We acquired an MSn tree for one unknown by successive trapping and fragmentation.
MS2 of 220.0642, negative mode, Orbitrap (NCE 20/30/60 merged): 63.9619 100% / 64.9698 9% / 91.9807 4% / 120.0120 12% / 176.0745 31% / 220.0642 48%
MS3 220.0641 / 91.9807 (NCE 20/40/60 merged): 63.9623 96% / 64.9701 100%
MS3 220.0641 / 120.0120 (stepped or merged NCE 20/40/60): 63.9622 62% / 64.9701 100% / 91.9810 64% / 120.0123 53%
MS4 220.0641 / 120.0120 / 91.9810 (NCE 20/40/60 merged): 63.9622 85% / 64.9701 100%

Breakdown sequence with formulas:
C8H14NO4S-, minus C7H12O2 gives CH2NO2S-
C8H14NO4S-, minus C5H8O2 gives C3H6NO2S-, minus C2H4 gives CH2NO2S-
Question: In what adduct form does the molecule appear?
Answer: [M-H]-
Question: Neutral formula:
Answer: C8H15NO4S
Question: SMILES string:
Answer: O=C(O)C(C(C)C)N1CCCS1(=O)=O
